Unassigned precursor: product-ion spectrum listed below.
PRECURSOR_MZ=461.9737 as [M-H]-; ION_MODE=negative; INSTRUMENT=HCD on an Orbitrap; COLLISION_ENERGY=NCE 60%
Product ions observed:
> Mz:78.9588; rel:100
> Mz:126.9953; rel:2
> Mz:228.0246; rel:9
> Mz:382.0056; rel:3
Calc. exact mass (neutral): 462.9811. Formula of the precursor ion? C15H8ClF6NO5P-. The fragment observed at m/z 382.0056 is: C14H7F6NO3P-. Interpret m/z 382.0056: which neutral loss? CHClO2. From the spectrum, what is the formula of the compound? C15H9ClF6NO5P. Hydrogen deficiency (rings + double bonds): 9. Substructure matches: amide; phosphate; benzene ring; trifluoromethyl; aryl chloride. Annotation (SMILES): O=C(Nc1cc(C(F)(F)F)cc(C(F)(F)F)c1)c1cc(Cl)ccc1OP(=O)(O)O.
